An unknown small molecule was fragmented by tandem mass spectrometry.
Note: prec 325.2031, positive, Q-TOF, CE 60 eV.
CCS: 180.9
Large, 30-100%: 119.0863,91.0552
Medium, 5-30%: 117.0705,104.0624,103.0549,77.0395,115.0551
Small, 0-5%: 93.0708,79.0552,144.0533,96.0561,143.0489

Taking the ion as [M+H]+, the neutral mass is 325.2031 - 1.0073 = 324.1958 Da.
Formula: C19H24N4O, +2.5 ppm, RDBE 10 (one of 24 candidates at 10 ppm).
Candidate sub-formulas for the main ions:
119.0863 C9H11+, loss of C10H14N4O
117.0705 C9H9+, loss of C10H16N4O
104.0624 C8H8+, loss of C11H17N4O
103.0549 C8H7+, loss of C11H18N4O
91.0552 C7H7+, loss of C12H18N4O; benzyl/tropylium
Substructure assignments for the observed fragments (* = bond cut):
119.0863 *Cc1cc(C)ccc1C
117.0705 *Cc1cc(C)ccc1C
104.0624 *c1cc(C)ccc1C
103.0549 *c1cc(C)ccc1C
The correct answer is 1-[(2,5-dimethylphenyl)methyl]-N-(pyrimidin-2-yl)piperidine-4-carboxamide, C19H24N4O, SMILES Cc1ccc(C)c(CN2CCC(C(=O)Nc3ncccn3)CC2)c1.
